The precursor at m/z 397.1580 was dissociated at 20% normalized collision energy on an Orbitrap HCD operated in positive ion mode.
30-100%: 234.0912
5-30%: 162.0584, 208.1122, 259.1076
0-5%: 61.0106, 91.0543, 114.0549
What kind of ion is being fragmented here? [M+H]+
State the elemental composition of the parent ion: C22H25N2O3S+
Any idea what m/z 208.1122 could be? C15H14N+
Marker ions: 91.0543 = benzyl/tropylium
Elemental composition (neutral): C22H24N2O3S
Calculate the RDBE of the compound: 12
Functional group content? ester; amide; methoxy; thioether; benzene ring; indole
Enter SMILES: COC(=O)C(CCSC)NC(=O)c1cc2ccccc2n1Cc1ccccc1
